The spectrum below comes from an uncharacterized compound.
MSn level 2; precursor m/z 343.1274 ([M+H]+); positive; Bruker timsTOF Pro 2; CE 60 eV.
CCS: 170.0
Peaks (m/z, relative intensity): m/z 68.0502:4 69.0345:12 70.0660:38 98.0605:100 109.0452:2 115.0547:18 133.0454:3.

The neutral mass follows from [M+H]+ as 343.1274 - 1.0073 = 342.1201 Da.
Formula: C16H17F3N2O3, +2.9 ppm, RDBE 8 (one of 76 candidates at 10 ppm).
Fragment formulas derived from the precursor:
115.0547 C9H7+, loss of C7H11F3N2O3
98.0605 C5H8NO+, loss of C11H10F3NO2
70.0660 C4H8N+, loss of C12H10F3NO3; pyrrolinium (proline/pyrrolidine immonium)
69.0345 C4H5O+, loss of C12H13F3N2O2
68.0502 C4H6N+, loss of C12H12F3NO3
The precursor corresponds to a C16H17F3N2O3 species with structure O(c1cccc(C2(NC(=O)CN3CCCC3=O)CC2)c1)C(F)(F)F.
